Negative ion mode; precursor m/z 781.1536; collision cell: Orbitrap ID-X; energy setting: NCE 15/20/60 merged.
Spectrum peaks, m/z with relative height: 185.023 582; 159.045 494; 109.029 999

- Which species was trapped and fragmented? [M+Cl]-
- What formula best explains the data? C38H34O16
- Major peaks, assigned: 159.045 C10H7O2-; 109.029 C6H5O2-
- Compound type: 2-arylbenzofuran flavonoids
- Natural-product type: Shikimates and Phenylpropanoids > Lignans > Neolignans
- So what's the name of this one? Dimethyl lithospermate B
- Can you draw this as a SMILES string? COC(=O)C(Cc1ccc(O)c(O)c1)OC(=O)C=Cc1ccc(O)c2c1C(C(=O)OC(Cc1ccc(O)c(O)c1)C(=O)OC)C(c1ccc(O)c(O)c1)O2
- Reported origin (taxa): Salvia przewalskii, Cynoglossum stylosum
